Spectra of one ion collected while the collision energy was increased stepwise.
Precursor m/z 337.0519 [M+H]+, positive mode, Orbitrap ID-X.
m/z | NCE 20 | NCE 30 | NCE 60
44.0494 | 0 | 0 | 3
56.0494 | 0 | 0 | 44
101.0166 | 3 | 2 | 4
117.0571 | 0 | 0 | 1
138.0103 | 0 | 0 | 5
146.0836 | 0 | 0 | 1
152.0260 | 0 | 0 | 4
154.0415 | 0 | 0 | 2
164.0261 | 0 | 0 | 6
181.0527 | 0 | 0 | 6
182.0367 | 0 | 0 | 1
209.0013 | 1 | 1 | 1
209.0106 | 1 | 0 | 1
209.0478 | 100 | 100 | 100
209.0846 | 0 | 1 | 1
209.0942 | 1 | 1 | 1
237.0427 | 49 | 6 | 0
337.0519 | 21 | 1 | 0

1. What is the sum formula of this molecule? C14H13ClN4O2S
2. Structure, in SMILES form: c1(N2CCN(CC(=O)Nc3nccs3)C2=O)cccc(Cl)c1
